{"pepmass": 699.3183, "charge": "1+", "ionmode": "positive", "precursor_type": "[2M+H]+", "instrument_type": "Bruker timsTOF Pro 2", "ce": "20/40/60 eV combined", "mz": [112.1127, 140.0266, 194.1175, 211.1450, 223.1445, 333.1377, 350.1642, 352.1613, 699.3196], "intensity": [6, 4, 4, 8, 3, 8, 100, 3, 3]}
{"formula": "C18H24ClN3O2", "fragments": "211.1450 C11H19N2O2+, 194.1175 C11H16NO2+, 140.0266 C7H7ClN+, 112.1127 C7H14N+", "smiles": "CC(N)C1CCCN(C(=O)C2CC(=O)N(c3ccccc3Cl)C2)C1"}
